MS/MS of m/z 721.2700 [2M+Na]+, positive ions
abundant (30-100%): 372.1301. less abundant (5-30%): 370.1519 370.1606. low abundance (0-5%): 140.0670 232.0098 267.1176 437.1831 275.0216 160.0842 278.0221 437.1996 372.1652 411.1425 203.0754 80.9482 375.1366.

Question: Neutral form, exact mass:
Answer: 349.1402
Question: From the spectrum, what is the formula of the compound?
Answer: C18H18F3N3O
Question: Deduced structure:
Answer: Cc1cnc(C(=O)N(C2CC2)C(C)c2cccc(C(F)(F)F)c2)cn1
Question: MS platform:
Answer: Bruker timsTOF Pro 2
Question: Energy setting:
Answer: 60 eV
Question: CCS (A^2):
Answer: 253.1
